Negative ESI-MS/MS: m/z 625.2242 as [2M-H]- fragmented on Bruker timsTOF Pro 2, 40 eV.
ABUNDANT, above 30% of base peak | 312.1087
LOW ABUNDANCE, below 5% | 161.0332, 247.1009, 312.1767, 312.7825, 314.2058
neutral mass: 313.1150
formula: C13H14F3N5O
fragments: 161.0332 C6H4F3N2-
smiles: FC(F)(F)c1ccc(NCC2CCOC2c2ncn[nH]2)nc1
